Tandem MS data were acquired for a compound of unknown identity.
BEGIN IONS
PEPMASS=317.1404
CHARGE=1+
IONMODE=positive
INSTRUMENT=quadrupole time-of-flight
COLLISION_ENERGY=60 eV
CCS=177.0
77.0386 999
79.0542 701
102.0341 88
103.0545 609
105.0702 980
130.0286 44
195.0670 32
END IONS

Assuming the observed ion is [M+H]+, M is 317.1404 - 1.0073 = 316.1331 Da.
Mass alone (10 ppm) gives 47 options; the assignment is C19H16N4O, error +2.3 ppm, RDBE 14.
Fragment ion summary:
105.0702 C8H9+, loss of C11H8N4O
103.0545 C8H7+, loss of C11H10N4O
102.0341 C7H4N+, loss of C12H13N3O
79.0542 C6H7+, loss of C13H10N4O
77.0386 C6H5+, loss of C13H12N4O; phenyl
Q: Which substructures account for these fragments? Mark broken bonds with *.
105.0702 *CCc1ccccc1
103.0545 *CCc1ccccc1
102.0341 *c1cccc(C#N)c1
79.0542 *c1ccccc1
This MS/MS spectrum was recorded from c1ccc(C(=O)Nc2ccnn2CCc2ccccc2)cc1C#N, which has the formula C19H16N4O.
